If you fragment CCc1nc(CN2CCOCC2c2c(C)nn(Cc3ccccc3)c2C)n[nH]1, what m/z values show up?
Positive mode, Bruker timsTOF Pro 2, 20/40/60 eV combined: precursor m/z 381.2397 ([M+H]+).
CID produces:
{91.054, 87.2}
{98.072, 8.8}
{110.072, 21.6}
{153.114, 29.2}
{195.125, 47.7}
{199.124, 9.4}
{213.139, 26.4}
{229.134, 11.4}
{240.150, 17.1}
{271.168, 32.2}
{284.177, 9.0}
{381.240, 100.0}
CCS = 184.1
